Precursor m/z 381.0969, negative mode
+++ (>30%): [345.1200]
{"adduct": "[M+Cl]-", "formula": "C14H20F2N4O2S", "precursor_ion": "C14H20ClF2N4O2S-", "fragments": "345.1200 C14H19F2N4O2S-", "neutral_losses": "ClH (hydrogen chloride) to 345.1200", "groups": "urea, benzene ring, pyrrolidine", "smiles": "CN=S(=O)(c1ccc(NC(=O)N2CCC(F)(F)C2)cc1)N(C)C", "instrument": "Orbitrap ID-X", "collision_energy": "NCE 15"}
